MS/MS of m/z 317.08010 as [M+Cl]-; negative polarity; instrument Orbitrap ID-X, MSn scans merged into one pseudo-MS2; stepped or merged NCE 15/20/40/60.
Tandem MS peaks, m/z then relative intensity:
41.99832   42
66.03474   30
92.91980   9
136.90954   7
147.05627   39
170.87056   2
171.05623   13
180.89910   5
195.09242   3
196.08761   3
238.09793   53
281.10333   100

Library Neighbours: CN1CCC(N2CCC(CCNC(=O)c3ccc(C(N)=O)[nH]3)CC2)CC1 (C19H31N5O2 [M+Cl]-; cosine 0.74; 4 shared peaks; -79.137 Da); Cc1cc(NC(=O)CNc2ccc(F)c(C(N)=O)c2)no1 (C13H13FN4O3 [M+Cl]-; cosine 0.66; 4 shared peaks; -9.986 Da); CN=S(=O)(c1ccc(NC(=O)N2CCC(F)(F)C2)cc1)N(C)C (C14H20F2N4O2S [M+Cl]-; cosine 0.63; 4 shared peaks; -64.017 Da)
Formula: C15H14N4O2
Fragments: 281.10333 C15H13N4O2-, 238.09793 C14H12N3O-, 41.99832 CNO-
Class: Indolines
Smiles: c1c(NC(N)=O)ccc2c1C(=C(C)c1ccc[nH]1)C(=O)N2
